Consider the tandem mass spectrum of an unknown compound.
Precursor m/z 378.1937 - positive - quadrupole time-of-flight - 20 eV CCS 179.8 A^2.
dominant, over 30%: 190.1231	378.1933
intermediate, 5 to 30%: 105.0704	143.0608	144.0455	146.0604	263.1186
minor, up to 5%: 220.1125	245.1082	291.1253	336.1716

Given [M+H]+, one obtains M = 378.1937 - 1.0073 = 377.1864 Da.
Accurate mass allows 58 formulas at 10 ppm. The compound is C21H23N5O2 (+3.3 ppm, 13 rings plus double bonds).
Assign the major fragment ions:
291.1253 C17H15N4O+, loss of morpholine (C4H9NO)
263.1186 C17H15N2O+, loss of C4H9N3O
190.1231 C12H16NO+, loss of C9H8N4O
146.0604 C9H8NO+, loss of C12H16N4O
144.0455 C9H6NO+, loss of C12H18N4O
143.0608 C9H7N2+, loss of C12H17N3O2
105.0704 C8H9+, loss of C13H15N5O2
For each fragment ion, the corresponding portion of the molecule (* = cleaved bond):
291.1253 *Cc1ccccc1CNC(=O)c1ccccc1-n1ccnn1
190.1231 *Cc1ccccc1CN1CCOCC1
146.0604 *Cc1ccccc1CNC(*)=O
144.0455 *Cc1ccccc1CNC(*)=O
Verdict: O=C(NCc1ccccc1CN1CCOCC1)c1ccccc1-n1ccnn1 (formula C21H23N5O2).
